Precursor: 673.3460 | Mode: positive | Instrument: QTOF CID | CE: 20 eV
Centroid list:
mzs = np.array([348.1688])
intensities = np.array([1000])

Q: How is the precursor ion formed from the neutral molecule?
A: [2M+Na]+
Q: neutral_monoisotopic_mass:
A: 325.1790
Q: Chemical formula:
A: C19H23N3O2
Q: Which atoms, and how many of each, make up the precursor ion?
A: C38H46N6NaO4+
Q: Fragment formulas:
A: 348.1688 C19H23N3NaO2+
